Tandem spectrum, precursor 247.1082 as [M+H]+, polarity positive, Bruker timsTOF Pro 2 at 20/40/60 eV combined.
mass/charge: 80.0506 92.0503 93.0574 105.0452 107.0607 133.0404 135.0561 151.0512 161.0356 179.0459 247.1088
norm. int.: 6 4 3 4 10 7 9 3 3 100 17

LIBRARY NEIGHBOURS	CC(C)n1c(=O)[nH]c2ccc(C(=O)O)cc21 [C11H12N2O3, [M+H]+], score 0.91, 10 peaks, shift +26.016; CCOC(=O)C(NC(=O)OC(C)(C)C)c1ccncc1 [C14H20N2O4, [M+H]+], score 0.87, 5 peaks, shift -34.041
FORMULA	C13H14N2O3
FRAGMENTS	179.0459 C8H7N2O3+; 135.0561 C7H7N2O+; 133.0404 C7H5N2O+; 107.0607 C6H7N2+; 105.0452 C6H5N2+
RDBE	8
GROUPS	carboxylic acid, benzene ring, imidazole
SMILES	C1CCCC1n1c(=O)[nH]c2cc(C(=O)O)ccc21
